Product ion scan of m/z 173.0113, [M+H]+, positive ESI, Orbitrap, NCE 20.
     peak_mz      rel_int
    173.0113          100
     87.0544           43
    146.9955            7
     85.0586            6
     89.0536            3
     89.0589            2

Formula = C6H5ClN2O2
Neutral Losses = C2H2 (acetylene) to 146.9955
Class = Organic oxygen compounds > Organooxygen compounds > Ethers
Groups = aryl chloride
Name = 3-Chloro-6,7-dihydro-[1,4]dioxino[2,3-c]pyridazine
Smiles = Clc1cc2c(nn1)OCCO2
